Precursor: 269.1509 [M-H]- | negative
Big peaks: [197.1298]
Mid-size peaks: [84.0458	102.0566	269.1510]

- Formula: C13H22N2O4
- Which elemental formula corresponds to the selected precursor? C13H21N2O4-
- Exercise: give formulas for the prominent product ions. 197.1298 C10H17N2O2-; 102.0566 C4H8NO2-; 84.0458 C4H6NO-
- Assigned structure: CC(C)C(C(=O)N(C)CCC(=O)O)N1CCCC1=O
- Instrument: Bruker timsTOF Pro 2
- Collision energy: 20/40/60 eV combined
- CCS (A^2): 163.2
